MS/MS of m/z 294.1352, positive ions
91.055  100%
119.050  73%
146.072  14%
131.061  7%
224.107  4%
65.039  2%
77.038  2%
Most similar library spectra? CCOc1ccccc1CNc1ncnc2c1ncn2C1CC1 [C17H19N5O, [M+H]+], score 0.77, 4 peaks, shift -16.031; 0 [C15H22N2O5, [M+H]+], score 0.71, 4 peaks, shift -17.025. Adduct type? [M+H]+. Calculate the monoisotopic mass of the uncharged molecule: 293.1277. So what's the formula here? C16H15N5O. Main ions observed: 224.107 C15H14NO+, 119.050 C8H7O+, 91.055 C7H7+. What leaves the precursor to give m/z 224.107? CH2N4. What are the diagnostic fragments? 77.038 = phenyl. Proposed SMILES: Cc1cccc(C(=O)Nc2cccc(-n3cnnn3)c2C)c1. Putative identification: 3-methyl-N-[2-methyl-3-(1H-1,2,3,4-tetrazol-1-yl)phenyl]benzamide. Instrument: Bruker timsTOF Pro 2. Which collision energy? 40 eV. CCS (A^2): 180.6.
